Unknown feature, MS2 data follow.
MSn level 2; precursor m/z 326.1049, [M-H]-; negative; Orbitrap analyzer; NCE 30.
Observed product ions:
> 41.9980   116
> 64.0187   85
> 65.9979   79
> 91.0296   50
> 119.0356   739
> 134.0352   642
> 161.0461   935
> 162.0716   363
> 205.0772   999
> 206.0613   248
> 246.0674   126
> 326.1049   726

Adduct [M-H]- -> M = 326.1049 + 1.0073 = 327.1122 Da
Within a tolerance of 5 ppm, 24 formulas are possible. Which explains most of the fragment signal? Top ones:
C11H15ClFN9 -0.4 ppm, 51%
C19H13N5O +0.5 ppm, 60%
C11H17N7O3S +2.5 ppm, 83%
C16H14FN5O2 -3.0 ppm, 100%
C9H19F5N3O2P -4.1 ppm, 64%
Note: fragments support C16H14FN5O2 best. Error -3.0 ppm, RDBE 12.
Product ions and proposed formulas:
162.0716 C10H9FN-, loss of C6H4N4O2
161.0461 C7H5N4O-, loss of C9H8FNO
134.0352 C6H4N3O-, loss of C10H9FN2O
119.0356 C5H3N4-, loss of C11H10FNO2
41.9980 CNO-, loss of C15H13FN4O; cyanate
Identification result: N-[1-(4-FLUOROPHENYL)ETHYL]-2-[5-(PYRAZIN-2-YL)-1,3,4-OXADIAZOL-2-YL]ACETAMIDE (C16H14FN5O2) with SMILES CC(NC(=O)Cc1nnc(-c2cnccn2)o1)c1ccc(F)cc1.
